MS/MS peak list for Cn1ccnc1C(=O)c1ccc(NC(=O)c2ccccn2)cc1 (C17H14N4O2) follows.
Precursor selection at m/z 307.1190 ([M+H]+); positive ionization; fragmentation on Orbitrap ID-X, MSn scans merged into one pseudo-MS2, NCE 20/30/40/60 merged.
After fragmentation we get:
51.0229 [17] 53.0385 [5] 54.0337 [15] 65.0385 [8] 77.0384 [25] [C6H5+] 78.0337 [12] [C5H4N+] 81.0446 [3] [C4H5N2+] 95.0490 [36] 96.0442 [57] 105.0445 [11] [C6H5N2+] 109.0395 [6] [C5H5N2O+] 121.0281 [33] 124.0391 [8] 127.0500 [67] 146.0234 [4] [C8H4NO2+] 181.0759 [100] [C12H9N2+] 197.0708 [3] [C12H9N2O+] 225.0658 [60] [C13H9N2O2+] 289.1085 [4] [C17H13N4O+] 307.1187 [68] [C17H15N4O2+]
